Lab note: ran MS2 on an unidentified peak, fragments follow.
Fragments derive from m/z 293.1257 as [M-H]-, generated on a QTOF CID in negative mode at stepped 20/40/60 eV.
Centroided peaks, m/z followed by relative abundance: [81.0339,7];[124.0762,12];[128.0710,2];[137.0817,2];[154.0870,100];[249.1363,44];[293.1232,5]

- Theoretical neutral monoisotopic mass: 294.1328
- Annotated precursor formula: C13H17N4O4-
- What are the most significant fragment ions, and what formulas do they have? 249.1363 C12H17N4O2-, 154.0870 C8H12NO2-, 124.0762 C7H10NO-, 81.0339 C5H5O-
- Annotation, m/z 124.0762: C7H10NO-
- Precursor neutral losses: CO2 (carbon dioxide) to 249.1363
- State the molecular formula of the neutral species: C13H18N4O4
- Rings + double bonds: 7
- Substructure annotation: carboxylic acid; amide
- Structure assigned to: 3-methyl-7-(4-methyloxolane-2-carbonyl)-5H,6H,7H,8H-[1,2,4]triazolo[4,3-a]pyrazine-6-carboxylic acid
- Identify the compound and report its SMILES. Cc1nnc2n1CC(C(=O)O)N(C(=O)C1CC(C)CO1)C2
